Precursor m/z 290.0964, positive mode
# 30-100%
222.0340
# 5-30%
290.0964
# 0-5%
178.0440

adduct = [M+H]+
formula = C14H15N3O2S
fragments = 222.0340 C9H8N3O2S+
smiles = O=C(O)c1cnc(C=Cc2ccnn2CC2CCC2)s1
instrument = Bruker timsTOF Pro 2
collision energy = 20 eV
ccs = 172.9
